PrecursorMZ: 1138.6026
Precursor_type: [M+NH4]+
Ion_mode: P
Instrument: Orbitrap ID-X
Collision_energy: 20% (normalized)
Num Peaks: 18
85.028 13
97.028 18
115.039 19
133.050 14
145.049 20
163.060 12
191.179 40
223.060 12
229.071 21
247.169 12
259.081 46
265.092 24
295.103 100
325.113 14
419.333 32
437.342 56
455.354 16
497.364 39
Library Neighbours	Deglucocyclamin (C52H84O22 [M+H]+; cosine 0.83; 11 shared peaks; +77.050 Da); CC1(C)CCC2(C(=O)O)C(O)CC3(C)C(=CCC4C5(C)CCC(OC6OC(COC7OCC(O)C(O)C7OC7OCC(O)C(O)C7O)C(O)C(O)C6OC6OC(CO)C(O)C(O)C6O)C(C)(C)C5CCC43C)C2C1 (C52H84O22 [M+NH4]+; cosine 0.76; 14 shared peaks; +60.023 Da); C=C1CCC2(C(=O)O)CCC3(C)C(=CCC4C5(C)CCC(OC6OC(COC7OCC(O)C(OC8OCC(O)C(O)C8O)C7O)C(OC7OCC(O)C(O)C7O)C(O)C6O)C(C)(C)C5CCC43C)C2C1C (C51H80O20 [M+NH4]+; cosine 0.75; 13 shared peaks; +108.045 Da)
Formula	C54H88O24
Fragments	497.364 C32H49O4+, 295.103 C11H19O9+, 265.092 C10H17O8+, 259.081 C11H15O7+, 229.071 C10H13O6+, 145.049 C6H9O4+, 115.039 C5H7O3+, 97.028 C5H5O2+
Class	Lipids and lipid-like molecules > Prenol lipids > Triterpenoids
Np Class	Terpenoids / Triterpenoids / Oleanane triterpenoids
Smiles	C1CC23OC(O)C4(C(O)CC2(C)C2(C)CCC5C(C)(C)C(OC6OCC(OC7OC(CO)C(O)C(O)C7OC7OCC(O)C(O)C7O)C(O)C6OC6OC(CO)C(O)C(O)C6O)CCC5(C)C12)C(OC(C)=O)CC(C)(C)CC43
Reported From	Anagallis arvensis
